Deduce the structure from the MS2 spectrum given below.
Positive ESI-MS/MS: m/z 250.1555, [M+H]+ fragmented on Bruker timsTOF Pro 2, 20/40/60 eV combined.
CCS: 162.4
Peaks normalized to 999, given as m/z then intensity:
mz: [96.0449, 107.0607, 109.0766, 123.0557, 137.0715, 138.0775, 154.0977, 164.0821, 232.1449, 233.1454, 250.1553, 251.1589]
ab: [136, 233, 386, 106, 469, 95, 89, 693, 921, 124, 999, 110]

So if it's [M+H]+, the molecule itself is 250.1555 - 1.0073 = 249.1482 Da.
10 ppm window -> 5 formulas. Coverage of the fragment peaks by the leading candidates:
C13H19N3O2 +2.0 ppm, 90%
C10H20FN3O3 -2.6 ppm, 27%
C11H24NO3P -4.6 ppm, 27%
C12H24ClNO2 -5.4 ppm, 0%
C8H20ClN7 +5.4 ppm, 38%
m/z 232.1449 unexplained by C8H20ClN7; explained by C13H19N3O2 as C13H18N3O+.
Final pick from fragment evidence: C13H19N3O2, at +2.0 ppm, RDBE 6.
The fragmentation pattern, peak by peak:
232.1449 C13H18N3O+, loss of water (H2O)
164.0821 C8H10N3O+, loss of C5H10O
137.0715 C7H9N2O+, loss of C6H11NO
123.0557 C6H7N2O+, loss of C7H13NO
109.0766 C6H9N2+, loss of C7H11NO2
107.0607 C6H7N2+, loss of C7H13NO2
96.0449 C5H6NO+, loss of C8H14N2O
Substructure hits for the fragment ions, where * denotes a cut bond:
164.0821 *CN1Cc2nc(C)nc(O)c2C1
137.0715 *Cc1nc(C)nc(O)c1C*
Everything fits c12c(O)nc(C)nc1CN(CC(O)C1CCC1)C2, a C13H19N3O2 molecule.
